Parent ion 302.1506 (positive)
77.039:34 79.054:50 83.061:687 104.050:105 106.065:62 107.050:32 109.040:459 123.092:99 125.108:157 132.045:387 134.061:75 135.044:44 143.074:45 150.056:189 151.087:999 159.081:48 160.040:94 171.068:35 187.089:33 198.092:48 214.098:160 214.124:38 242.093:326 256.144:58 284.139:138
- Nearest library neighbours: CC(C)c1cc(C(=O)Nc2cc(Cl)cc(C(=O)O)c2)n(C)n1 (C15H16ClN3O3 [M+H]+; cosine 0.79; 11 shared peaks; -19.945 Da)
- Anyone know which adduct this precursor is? [M+H]+
- Mass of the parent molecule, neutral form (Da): 301.1426
- Give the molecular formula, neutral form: C16H19N3O3
- The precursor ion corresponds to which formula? C16H20N3O3+
- Structure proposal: c1(C(=O)O)cc(NC(=O)c2cc(C(C)C)nn2C)ccc1C
- MS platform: Bruker timsTOF Pro 2
- Energy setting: 40 eV
- CCS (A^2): 179.2
